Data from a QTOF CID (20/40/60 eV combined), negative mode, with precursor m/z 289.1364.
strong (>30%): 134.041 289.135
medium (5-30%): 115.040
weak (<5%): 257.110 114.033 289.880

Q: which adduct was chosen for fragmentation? [M-H]-
Candidate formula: C16H19FN2O2
Ion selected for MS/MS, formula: C16H18FN2O2-
NEUTRAL_LOSSES: CH4O (methanol) to 257.110
What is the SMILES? COC1CCCCC1NC(=O)c1cc2c(F)cccc2[nH]1
Proper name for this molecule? 4-fluoro-N-[(1S,2S)-2-methoxycyclohexyl]-1H-indole-2-carboxamide
